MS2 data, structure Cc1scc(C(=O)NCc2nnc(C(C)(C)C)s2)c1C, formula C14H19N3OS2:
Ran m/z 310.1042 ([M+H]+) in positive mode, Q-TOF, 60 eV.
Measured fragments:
139.022|1.00
111.027|0.60
87.002|0.06
85.011|0.02
82.996|0.04
78.047|0.05
77.039|0.08
Ion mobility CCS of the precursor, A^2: 178.2
